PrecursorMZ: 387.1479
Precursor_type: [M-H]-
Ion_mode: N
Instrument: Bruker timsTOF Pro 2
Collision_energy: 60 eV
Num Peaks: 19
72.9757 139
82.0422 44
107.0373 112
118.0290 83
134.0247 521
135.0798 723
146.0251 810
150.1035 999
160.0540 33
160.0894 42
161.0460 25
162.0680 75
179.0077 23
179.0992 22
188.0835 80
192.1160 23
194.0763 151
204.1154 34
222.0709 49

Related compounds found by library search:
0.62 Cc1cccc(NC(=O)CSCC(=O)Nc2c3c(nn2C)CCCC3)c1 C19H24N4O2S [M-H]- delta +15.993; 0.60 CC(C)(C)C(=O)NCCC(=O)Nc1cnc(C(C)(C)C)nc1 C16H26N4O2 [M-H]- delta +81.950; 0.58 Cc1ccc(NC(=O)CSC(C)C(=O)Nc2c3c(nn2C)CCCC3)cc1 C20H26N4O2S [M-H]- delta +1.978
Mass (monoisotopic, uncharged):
388.1569
Candidate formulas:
C12H21FN10O2S (-0.5 ppm), C15H25F4N2O3P (+3.3 ppm), C19H24N4O3S (-4.5 ppm), C17H20F4N4O2 (+7.6 ppm), C10H25ClN8O6 (-8.7 ppm); 114 CHNOPSFCl formulas within 10 ppm
Suggest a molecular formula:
C19H24N4O3S
Annotated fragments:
150.1035 C8H12N3-; 146.0251 C8H4NO2-; 134.0247 C7H4NO2-
Assigned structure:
COc1ccc(NC(=O)CSCC(=O)Nc2c3c(nn2C)CCCC3)cc1
